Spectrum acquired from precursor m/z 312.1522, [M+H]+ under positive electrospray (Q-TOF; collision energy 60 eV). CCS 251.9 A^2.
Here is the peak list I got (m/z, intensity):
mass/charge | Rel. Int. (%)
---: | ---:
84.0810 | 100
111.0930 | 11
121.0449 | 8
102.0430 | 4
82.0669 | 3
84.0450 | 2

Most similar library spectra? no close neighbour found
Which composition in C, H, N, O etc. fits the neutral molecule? C15H19F2N3O2
Which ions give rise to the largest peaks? 121.0449 C8H6F+; 111.0930 C6H11N2+; 102.0430 C3H6N2O2+; 84.0810 C5H10N+; 82.0669 C5H8N+
Resolved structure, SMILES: CC1CCNC(=O)C1NC(=O)NCCc1cc(F)ccc1F
